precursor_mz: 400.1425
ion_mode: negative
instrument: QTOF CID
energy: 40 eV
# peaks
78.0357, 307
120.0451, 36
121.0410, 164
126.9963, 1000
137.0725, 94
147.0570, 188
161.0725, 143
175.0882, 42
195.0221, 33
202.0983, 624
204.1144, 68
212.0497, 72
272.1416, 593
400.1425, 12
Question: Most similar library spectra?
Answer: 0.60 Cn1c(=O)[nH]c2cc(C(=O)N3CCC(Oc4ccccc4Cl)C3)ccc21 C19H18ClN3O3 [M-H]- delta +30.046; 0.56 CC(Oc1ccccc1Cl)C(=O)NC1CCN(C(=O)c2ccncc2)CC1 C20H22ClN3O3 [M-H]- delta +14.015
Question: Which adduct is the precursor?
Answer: [M-H]-
Question: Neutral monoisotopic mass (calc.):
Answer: 401.1506
Question: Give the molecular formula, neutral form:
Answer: C21H24ClN3O3
Question: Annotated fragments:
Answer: 202.0983 C11H12N3O-, 126.9963 C6H4ClO-, 78.0357 C5H4N-
Question: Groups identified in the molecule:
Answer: amide; benzene ring; pyridine; piperidine; aryl chloride
Question: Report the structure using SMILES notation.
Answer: CC(C)(Oc1ccc(Cl)cc1)C(=O)N1CCC(NC(=O)c2ccncc2)CC1
